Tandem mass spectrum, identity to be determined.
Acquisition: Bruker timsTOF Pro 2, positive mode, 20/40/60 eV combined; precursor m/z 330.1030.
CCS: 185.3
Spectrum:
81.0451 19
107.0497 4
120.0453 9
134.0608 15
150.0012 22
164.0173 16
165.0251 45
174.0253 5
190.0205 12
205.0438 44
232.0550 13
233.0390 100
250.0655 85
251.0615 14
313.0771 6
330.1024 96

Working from [M+H]+: M = 330.1030 - 1.0073 = 329.0957 Da.
Formula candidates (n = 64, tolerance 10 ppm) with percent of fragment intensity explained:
C12H16FN5O3S -0.2 ppm, 100%
C13H20N3O3PS -1.7 ppm, 99%
C9H14F3N5O5 +3.1 ppm, 83%
C15H15N5O2S +3.3 ppm, 100%
C12H19ClF3N3S +5.1 ppm, 87%
Result: C15H15N5O2S (+3.3 ppm, RDBE 11). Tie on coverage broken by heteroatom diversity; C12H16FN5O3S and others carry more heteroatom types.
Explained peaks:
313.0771 C15H13N4O2S+, loss of ammonia (H3N)
250.0655 C11H12N3O2S+, loss of C4H4N2
233.0390 C11H9N2O2S+, loss of C4H7N3
232.0550 C11H10N3OS+, loss of C4H6N2O
205.0438 C10H9N2OS+, loss of C5H7N3O
120.0453 C7H6NO+, loss of C8H10N4OS
81.0451 C4H5N2+, loss of C11H11N3O2S
Possible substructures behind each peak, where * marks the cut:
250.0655 *NC(=O)c1csc(Nc2ccc(OC)cc2)n1
233.0390 *C(=O)c1csc(Nc2ccc(OC)cc2)n1
232.0550 *CNC(=O)c1csc(Nc2ccc(*)cc2)n1
205.0438 *c1csc(Nc2ccc(OC)cc2)n1
Correct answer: COc1ccc(Nc2nc(C(=O)NCc3ncc[nH]3)cs2)cc1 with formula C15H15N5O2S
Positional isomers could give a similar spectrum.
